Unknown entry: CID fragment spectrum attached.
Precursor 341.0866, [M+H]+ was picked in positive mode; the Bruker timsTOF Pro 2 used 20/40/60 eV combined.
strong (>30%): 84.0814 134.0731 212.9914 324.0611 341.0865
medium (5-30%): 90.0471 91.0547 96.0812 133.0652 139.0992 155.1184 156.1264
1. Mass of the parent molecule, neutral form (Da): 340.0786
2. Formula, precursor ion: C15H22BrN2O2+
3. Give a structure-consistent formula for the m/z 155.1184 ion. C8H15N2O+
4. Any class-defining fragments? 84.0814 = tetrahydropyridinium (piperidine type)
5. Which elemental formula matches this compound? C15H21BrN2O2
6. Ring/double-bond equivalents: 6
7. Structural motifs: amide; primary amine; benzene ring; piperidine; aryl bromide
8. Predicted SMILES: Cc1ccc(OC(C)C(=O)N2CCCC(N)C2)c(Br)c1
